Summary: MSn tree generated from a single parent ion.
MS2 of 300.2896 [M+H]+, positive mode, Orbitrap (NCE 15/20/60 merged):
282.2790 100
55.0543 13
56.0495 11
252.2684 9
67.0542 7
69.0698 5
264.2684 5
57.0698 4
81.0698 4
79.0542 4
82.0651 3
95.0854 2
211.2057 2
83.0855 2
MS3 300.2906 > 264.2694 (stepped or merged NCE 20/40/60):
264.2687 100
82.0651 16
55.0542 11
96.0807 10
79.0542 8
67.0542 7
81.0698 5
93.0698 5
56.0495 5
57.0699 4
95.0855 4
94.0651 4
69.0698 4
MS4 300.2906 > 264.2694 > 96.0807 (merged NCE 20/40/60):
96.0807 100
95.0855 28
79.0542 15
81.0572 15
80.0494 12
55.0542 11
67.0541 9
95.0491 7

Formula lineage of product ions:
C18H38NO2+ -(H4O2)-> C18H34N+ -(C12H24)-> C6H10N+
Formula	C18H37NO2
Class	Organic nitrogen compounds > Organonitrogen compounds > Amines
Smiles	CCCCCCCCCCCCCC=CC(O)C(N)CO
Name	sphingosine
